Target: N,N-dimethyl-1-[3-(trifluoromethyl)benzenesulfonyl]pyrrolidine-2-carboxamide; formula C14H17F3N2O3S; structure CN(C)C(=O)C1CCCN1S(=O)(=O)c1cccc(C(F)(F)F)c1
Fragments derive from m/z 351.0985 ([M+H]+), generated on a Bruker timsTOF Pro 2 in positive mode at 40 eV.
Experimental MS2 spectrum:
ProductMz | I | annotation
:--- | :--- | :---
145.027 | 1000 | C7H4F3+
173.033 | 296 | 
208.989 | 439 | C7H4F3O2S+
210.985 | 25 | 
278.046 | 333 | C11H11F3NO2S+
280.045 | 29 | 
CCS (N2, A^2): 171.0
